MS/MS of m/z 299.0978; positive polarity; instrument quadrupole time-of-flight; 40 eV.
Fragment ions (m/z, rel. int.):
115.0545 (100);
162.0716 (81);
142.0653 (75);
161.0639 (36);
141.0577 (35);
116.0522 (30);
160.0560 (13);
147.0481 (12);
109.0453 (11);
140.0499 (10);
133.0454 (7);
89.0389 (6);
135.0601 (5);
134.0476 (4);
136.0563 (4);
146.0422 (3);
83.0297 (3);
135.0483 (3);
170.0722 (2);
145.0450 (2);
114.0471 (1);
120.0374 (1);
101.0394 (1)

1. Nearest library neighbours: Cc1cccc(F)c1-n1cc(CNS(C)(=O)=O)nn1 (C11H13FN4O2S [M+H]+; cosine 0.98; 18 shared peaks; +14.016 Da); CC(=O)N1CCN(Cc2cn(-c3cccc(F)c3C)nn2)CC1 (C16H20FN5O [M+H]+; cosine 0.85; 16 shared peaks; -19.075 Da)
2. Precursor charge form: [M+H]+
3. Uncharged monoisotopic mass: 298.0900
4. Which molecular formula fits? C12H15FN4O2S
5. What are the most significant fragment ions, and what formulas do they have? 109.0453 C7H6F+, 89.0389 C7H5+
6. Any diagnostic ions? 109.0453 = fluorobenzyl
7. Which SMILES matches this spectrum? CCS(=O)(=O)NCc1cn(-c2c(C)cccc2F)nn1
